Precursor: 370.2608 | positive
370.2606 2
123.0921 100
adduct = [M+H]+
formula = C21H31N5O
smiles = Cc1nn(C)c(C)c1CNCc1cccc(CN2CCCC(C(N)=O)C2)c1
instrument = Bruker timsTOF Pro 2
collision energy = stepped 20/40/60 eV
ccs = 190.8
